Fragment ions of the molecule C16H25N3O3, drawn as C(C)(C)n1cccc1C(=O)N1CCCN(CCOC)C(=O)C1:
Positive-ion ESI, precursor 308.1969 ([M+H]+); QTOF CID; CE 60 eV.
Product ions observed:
DOMINANT (> 30 %): 94.0287 | INTERMEDIATE (5–30 %): 66.0338 136.0760
CCS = 172.1
